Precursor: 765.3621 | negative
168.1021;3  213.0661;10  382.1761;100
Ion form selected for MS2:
[2M-H]-
Formula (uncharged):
C21H25N3O4
Annotate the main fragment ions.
382.1761 C21H24N3O4-, 213.0661 C12H9N2O2-
Notes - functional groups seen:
carboxylic acid; amide; benzene ring; pyrrolidine; pyrimidine
What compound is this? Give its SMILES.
O=C(O)C1CC2CCCCC2N1C(=O)CCCc1nc2ccccc2c(=O)[nH]1
MS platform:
Bruker timsTOF Pro 2
Energy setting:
40 eV
CCS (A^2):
278.6
